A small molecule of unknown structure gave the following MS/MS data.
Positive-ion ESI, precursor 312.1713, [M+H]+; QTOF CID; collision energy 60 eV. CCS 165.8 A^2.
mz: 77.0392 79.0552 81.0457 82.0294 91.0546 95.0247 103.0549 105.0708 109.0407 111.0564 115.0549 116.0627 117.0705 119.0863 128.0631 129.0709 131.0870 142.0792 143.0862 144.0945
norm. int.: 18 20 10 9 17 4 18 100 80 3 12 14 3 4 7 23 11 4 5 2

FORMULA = C18H21N3O2
SMILES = COc1nccc(C(=O)N2CCCC2Cc2ccc(C)cc2)n1
